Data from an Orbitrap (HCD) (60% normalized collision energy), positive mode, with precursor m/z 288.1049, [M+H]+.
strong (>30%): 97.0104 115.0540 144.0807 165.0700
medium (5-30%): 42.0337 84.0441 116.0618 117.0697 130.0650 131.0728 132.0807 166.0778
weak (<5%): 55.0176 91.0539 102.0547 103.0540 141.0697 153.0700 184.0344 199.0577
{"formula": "C16H17NO2S", "smiles": "O=C(O)CCN1CCc2ccccc2C1c1cccs1"}
